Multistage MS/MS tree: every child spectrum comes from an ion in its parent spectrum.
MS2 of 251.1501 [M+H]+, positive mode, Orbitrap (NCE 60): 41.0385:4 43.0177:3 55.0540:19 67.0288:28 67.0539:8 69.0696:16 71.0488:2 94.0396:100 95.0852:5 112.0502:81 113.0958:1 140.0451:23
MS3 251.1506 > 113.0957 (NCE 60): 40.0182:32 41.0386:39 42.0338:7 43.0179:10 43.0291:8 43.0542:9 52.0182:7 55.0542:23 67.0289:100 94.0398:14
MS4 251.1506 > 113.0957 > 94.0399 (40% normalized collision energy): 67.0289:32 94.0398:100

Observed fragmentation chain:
C12H19N4O2+ -(C5H6N4O)-> C7H13O+
Chemical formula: C12H18N4O2. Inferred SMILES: CCC1(NC(=O)c2nccnc2N)CCOCC1.
